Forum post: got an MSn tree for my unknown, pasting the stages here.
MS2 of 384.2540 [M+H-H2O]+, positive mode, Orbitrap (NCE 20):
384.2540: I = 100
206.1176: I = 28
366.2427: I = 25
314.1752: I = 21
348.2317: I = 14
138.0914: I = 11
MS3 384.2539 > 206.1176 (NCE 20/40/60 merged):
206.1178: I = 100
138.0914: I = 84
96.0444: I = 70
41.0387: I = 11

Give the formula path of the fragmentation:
C24H34NO3+ -(C12H18O)-> C12H16NO2+
{"formula": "C24H35NO4", "smiles": "CC1=CC2C=C(C)C(C)C3C(CC(C)C)NC(=O)C23C(=O)C=CC(O)C(O)CC1", "name": "Aspochalasin D", "reported_from": "Aspergillus microcysticus, Aspergillus flavipes, Aspergillus neoniveus"}
